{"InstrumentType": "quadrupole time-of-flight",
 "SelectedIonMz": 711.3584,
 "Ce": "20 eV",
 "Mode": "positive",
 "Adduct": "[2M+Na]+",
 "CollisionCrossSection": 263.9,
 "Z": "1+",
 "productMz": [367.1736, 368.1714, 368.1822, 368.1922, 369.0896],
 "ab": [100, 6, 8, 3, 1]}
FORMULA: C18H24N4O3
RDBE: 9
